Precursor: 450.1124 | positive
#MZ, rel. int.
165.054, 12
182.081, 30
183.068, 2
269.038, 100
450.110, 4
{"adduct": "[M+H]+", "formula": "C23H19N3O5S", "smiles": "COc1cccc(OC)c1C(=O)NC(=S)Nc1ccc(-c2nc3ccccc3o2)c(O)c1", "instrument": "Orbitrap ID-X", "collision_energy": "NCE 20/30/60 merged"}
